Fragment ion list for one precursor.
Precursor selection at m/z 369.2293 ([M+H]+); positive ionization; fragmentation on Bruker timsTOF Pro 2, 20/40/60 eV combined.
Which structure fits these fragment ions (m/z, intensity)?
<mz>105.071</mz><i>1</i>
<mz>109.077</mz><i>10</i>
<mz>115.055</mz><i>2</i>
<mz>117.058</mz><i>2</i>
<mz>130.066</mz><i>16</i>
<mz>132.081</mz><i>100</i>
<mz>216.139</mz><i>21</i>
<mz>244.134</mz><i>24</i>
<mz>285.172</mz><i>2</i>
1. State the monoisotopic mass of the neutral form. 368.2212
2. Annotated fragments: 244.134 C15H18NO2+, 216.139 C14H18NO+, 132.081 C9H10N+, 130.066 C9H8N+, 109.077 C6H9N2+
3. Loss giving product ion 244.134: C6H11N3
4. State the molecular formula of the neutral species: C21H28N4O2
5. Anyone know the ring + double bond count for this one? 10
6. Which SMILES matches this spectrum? Cc1cc(CNC(=O)C2Cc3ccccc3CN2C(=O)CC(C)C)n(C)n1
